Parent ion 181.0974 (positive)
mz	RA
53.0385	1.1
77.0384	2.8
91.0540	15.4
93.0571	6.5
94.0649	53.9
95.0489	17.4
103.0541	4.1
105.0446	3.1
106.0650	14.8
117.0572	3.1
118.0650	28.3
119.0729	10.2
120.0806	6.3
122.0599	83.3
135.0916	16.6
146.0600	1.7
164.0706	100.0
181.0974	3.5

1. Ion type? [M+H]+
2. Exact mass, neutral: 180.0899
3. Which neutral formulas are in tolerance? C9H12N2O2 (+1.4 ppm), C6H13FN2O3 (-5.0 ppm)
4. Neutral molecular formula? C9H12N2O2
5. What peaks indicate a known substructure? 120.0806 = phenylalanine immonium, 91.0540 = benzyl/tropylium, 77.0384 = phenyl
6. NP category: Amino acids and Peptides; Small peptides
7. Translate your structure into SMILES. Nc1ccc(CC(N)C(=O)O)cc1
8. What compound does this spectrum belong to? 4-Amino-L-Phenylalanine
9. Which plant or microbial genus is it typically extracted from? Vigna
10. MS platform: Orbitrap ID-X
11. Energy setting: NCE 15/20/60 merged
